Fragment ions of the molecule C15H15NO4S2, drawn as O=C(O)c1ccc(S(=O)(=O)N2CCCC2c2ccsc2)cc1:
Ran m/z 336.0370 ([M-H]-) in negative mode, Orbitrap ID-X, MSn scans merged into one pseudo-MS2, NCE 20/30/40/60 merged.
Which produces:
63.962 100
64.970 32
82.996 12
93.035 15
123.027 29
141.002 75
292.047 18
336.037 18
